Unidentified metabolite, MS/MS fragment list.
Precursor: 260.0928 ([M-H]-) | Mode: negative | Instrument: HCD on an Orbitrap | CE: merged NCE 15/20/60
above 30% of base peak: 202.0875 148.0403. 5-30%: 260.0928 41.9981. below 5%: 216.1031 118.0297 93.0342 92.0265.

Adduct [M-H]- -> M = 260.0928 + 1.0073 = 261.1001 Da
Mass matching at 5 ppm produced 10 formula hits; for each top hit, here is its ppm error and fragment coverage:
C14H15NO4 -0.1 ppm, 100%
C7H15N7O2S -2.7 ppm, 78%
C9H16ClN5O2 +3.2 ppm, 76%
C9H18F3NO2S -3.7 ppm, 75%
C8H16N5O3P +3.8 ppm, 99%
Coverage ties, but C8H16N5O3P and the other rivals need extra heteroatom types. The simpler C14H15NO4 is right (-0.1 ppm; RDBE 8).
The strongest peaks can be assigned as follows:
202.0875 C12H12NO2-, loss of C2H2O2
148.0403 C8H6NO2-, loss of C6H8O2
41.9981 CNO-, loss of C13H14O3; cyanate
Answer: C14H15NO4, O=C(O)COc1ccc(C(=O)N2CC=CCC2)cc1
